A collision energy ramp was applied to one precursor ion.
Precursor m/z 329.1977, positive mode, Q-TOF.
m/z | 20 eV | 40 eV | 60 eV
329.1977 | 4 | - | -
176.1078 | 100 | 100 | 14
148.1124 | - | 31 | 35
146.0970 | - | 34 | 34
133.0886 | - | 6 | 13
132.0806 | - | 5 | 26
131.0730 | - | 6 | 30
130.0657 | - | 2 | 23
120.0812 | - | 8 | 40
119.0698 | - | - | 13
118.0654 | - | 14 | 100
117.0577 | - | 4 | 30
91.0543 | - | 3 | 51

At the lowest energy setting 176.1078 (C11H14NO+) is the base peak; at the highest, 118.0654 (C8H8N+) is.
The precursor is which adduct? [M+H]+. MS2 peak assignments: 176.1078 C11H14NO+; 148.1124 C10H14N+; 146.0970 C10H12N+; 133.0886 C9H11N+; 132.0806 C9H10N+; 131.0730 C9H9N+; 130.0657 C9H8N+; 120.0812 C8H10N+. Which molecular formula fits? C18H24N4O2. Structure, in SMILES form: OC1CC(NCc2ccccc2N2CCOCC2)C1n1cccn1.
